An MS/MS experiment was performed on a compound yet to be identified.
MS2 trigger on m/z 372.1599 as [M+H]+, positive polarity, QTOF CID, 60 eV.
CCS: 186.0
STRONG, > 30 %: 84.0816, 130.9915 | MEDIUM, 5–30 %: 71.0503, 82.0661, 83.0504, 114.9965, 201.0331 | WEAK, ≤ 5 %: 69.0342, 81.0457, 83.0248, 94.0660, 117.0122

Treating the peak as [M+H]+ leaves a neutral of 372.1599 - 1.0073 = 371.1526 Da.
Formula: C16H25N3O5S, +3.0 ppm, RDBE 6 (one of 76 candidates at 10 ppm).
Proposed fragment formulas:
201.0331 C7H9N2O3S+, loss of C9H17NO2
130.9915 C3H3N2O2S+, loss of C13H23NO3
114.9965 C3H3N2OS+, loss of C13H23NO4
84.0816 C5H10N+, loss of C11H16N2O5S
83.0504 C5H7O+, loss of C11H19N3O4S
82.0661 C5H8N+, loss of C11H18N2O5S
81.0457 C4H5N2+, loss of C12H21NO5S
71.0503 C4H7O+, loss of C12H19N3O4S
69.0342 C4H5O+, loss of C12H21N3O4S
Structural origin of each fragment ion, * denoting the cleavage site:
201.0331 *S(=O)(=O)c1cnn(C2CCOC2)c1
130.9915 *n1cc(S(*)(=O)=O)cn1
83.0504 *CC1(*)CCOC1
71.0503 *C1CCOC1
So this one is 7,7-dimethyl-9-{[1-(oxolan-3-yl)-1H-pyrazol-4-yl]sulfonyl}-2,6-dioxa-9-azaspiro[4.5]decane, C16H25N3O5S, with SMILES C12(CCOC1)CN(S(=O)(=O)c1cnn(C3CCOC3)c1)CC(C)(C)O2.
